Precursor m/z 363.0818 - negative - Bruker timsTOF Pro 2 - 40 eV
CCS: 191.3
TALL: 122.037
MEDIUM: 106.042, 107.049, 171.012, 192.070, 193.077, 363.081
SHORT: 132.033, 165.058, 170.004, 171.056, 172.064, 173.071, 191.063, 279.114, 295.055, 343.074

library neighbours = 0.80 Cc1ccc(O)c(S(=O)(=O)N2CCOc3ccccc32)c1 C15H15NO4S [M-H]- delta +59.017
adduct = [M-H]-
neutral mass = 364.0893
formula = C17H17FN2O4S
smiles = Cc1ccc(O)c(S(=O)(=O)Nc2ccc(F)c(NC(=O)C3CC3)c2)c1
